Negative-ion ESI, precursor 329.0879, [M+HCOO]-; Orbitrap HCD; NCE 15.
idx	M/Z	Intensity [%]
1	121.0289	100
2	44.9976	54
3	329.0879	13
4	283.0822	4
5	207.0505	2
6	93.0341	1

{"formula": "C13H16O7", "smiles": "O=Cc1ccccc1OC1OC(CO)C(O)C(O)C1O", "name": "Helicin"}
